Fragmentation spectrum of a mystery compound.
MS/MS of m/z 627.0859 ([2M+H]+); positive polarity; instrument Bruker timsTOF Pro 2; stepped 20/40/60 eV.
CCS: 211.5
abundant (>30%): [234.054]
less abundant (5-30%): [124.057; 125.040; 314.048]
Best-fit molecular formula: C11H11F4NO3S. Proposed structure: CS(=O)(=O)Cc1ccc(NC(=O)CC(F)(F)F)cc1F.
